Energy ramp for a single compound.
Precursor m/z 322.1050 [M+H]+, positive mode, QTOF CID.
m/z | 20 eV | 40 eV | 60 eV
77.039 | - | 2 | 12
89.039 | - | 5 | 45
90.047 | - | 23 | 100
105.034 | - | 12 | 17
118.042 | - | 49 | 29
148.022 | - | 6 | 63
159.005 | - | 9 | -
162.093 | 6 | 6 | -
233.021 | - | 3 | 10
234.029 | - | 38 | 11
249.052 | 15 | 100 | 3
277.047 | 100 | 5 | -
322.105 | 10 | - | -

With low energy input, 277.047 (C13H13N2OS2+) is the prominent product ion; with high energy input, 90.047 (C7H6+) is.
Question: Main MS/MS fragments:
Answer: 277.047 C13H13N2OS2+, 249.052 C12H13N2S2+, 234.029 C11H10N2S2+, 233.021 C11H9N2S2+, 105.034 C7H5O+, 90.047 C7H6+, 89.039 C7H5+, 77.039 C6H5+
Question: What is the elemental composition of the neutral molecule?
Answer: C15H19N3OS2
Question: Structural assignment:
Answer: CSc1sc(NC(=O)c2ccc(CN(C)C)cc2)nc1C
Question: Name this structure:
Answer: 4-[(dimethylamino)methyl]-N-[4-methyl-5-(methylsulfanyl)-1,3-thiazol-2-yl]benzamide
